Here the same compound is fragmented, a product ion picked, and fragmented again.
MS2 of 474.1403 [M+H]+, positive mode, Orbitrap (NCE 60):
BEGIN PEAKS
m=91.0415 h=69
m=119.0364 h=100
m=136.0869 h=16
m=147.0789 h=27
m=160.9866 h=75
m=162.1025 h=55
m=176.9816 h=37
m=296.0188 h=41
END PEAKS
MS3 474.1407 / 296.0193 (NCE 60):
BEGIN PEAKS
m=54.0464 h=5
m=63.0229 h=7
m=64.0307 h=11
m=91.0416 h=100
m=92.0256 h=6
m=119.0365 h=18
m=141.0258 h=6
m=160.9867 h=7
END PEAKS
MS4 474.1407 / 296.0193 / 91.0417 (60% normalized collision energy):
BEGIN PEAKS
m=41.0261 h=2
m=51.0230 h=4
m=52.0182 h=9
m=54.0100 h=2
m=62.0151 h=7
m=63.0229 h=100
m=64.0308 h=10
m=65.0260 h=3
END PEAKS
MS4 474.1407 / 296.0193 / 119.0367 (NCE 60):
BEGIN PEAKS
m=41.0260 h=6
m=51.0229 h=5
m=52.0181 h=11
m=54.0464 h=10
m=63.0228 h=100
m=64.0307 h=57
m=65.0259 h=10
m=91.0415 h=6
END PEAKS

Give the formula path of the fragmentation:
C22H22F2N5O3S+, minus C9H14N4 gives C13H8F2NO3S+, minus C7H3F2O3S gives C6H5N+
C22H22F2N5O3S+, minus C9H14N4 gives C13H8F2NO3S+, minus C6H3F2O2S gives C7H5NO+
- Candidate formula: C22H21F2N5O3S
- Best-matching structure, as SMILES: Nc1nccc(C2CCCN(C(=O)c3cccc(NS(=O)(=O)c4ccc(F)c(F)c4)c3)C2)n1
